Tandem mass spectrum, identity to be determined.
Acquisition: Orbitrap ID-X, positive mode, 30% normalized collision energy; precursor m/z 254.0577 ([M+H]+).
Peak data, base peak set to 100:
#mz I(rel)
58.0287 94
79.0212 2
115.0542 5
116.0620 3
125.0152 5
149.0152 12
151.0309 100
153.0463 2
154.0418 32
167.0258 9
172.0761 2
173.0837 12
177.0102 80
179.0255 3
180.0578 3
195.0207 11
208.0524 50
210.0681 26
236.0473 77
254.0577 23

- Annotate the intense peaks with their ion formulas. 177.0102 C10H6ClO+; 151.0309 C9H8Cl+; 58.0287 C2H4NO+
- List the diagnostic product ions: 125.0152 = chlorobenzyl
- Deduce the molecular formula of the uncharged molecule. C12H12ClNO3
- Groups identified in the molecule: carboxylic acid; lactam; benzene ring; aryl chloride
- SMILES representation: CN1C(=O)CC(C(=O)O)C1c1cccc(Cl)c1
